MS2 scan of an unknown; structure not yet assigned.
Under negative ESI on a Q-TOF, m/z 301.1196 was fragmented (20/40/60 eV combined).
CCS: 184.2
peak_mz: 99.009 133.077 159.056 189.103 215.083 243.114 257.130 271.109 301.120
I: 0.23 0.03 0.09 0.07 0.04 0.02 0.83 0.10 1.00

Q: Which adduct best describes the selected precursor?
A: [M-H]-
Q: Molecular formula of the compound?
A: C16H18N2O4
Q: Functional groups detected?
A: carboxylic acid, lactam, benzene ring
Q: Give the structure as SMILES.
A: C1CCCN(c2cccc(N3CC(C(=O)O)CC3=O)c2)C1=O
